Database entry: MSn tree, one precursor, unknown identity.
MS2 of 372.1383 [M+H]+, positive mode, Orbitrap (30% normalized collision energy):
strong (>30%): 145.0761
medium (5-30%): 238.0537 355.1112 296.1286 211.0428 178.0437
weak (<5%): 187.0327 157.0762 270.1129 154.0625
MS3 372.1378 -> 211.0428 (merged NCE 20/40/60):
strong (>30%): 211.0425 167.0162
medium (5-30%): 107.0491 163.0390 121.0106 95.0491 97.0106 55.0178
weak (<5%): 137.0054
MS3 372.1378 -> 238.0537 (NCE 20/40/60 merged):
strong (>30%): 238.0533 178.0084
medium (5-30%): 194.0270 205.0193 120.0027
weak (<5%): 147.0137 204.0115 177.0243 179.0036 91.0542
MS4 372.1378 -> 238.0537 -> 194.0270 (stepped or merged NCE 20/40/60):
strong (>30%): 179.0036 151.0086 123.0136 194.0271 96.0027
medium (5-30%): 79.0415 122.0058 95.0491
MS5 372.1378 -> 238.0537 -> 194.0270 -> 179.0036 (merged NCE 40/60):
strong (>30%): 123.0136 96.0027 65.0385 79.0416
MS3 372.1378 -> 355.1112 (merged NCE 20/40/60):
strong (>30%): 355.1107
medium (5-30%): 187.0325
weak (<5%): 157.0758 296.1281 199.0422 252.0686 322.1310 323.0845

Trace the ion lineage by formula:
C19H22N3O3S+ -(C8H10N2)-> C11H12NO3S+ -(C2H4O)-> C9H8NO2S+ -(CH3)-> C8H5NO2S+
C19H22N3O3S+ -(H3N)-> C19H19N2O3S+
Q: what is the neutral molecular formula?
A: C19H21N3O3S
Q: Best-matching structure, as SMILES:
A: COc1cc(C2CC(c3ccccc3)=NN2C(N)=S)cc(OC)c1OC
